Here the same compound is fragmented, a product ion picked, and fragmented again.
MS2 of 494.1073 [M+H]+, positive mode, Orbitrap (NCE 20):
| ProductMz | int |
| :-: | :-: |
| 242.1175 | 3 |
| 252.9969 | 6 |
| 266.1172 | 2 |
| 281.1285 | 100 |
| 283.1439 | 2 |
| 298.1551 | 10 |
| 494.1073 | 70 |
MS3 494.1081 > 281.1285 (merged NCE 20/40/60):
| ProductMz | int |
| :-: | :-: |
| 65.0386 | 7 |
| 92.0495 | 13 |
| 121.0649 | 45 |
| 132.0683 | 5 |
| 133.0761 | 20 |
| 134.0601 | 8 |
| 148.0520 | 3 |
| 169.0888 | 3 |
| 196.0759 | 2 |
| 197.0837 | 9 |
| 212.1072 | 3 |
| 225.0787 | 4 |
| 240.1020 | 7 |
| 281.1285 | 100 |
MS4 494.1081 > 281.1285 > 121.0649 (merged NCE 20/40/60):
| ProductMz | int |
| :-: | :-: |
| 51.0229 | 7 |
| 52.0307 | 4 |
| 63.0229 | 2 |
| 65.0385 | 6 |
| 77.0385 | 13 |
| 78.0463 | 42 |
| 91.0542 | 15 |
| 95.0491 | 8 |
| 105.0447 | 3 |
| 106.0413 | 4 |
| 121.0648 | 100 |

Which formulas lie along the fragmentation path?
C25H25BrN3O3+ -(C8H8BrNO)-> C17H17N2O2+ -(C9H8N2O)-> C8H9O+
Formula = C25H24BrN3O3
Smiles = COc1ccc(CC(=O)Nc2ccc(C(C)=NNC(=O)Cc3ccc(Br)cc3)cc2)cc1
Name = N-(4-{N-[(4-bromophenyl)acetyl]ethanehydrazonoyl}phenyl)-2-(4-methoxyphenyl)acetamide
